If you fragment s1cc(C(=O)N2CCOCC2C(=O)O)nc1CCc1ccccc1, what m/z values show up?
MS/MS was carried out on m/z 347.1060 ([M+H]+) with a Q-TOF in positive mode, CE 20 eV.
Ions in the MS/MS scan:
weak [≤ 5 %]: 218.0439 / 329.0961 [C17H17N2O3S+] | medium [5–30 %]: 86.0603 [C4H8NO+] / 234.0590 / 303.0989 | strong [> 30 %]: 216.0490 [C12H10NOS+] / 301.1017 [C16H17N2O2S+] / 347.1067 [C17H19N2O4S+]
